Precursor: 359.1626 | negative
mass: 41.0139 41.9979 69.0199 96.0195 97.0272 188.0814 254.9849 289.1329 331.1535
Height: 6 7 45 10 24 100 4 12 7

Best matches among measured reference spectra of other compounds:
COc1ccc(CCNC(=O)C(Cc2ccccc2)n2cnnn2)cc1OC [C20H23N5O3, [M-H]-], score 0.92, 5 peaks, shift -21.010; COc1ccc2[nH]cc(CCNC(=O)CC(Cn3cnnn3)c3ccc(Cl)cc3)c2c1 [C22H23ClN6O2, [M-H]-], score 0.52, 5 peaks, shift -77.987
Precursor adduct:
[M-H]-
Which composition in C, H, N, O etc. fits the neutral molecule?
C20H20N6O
Major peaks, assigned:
41.9979 CNO-
What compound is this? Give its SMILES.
O=C(NCCc1c[nH]c2ccccc12)C(Cn1cnnn1)c1ccccc1
Which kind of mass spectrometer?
Orbitrap ID-X
Which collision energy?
merged NCE 15/20/60
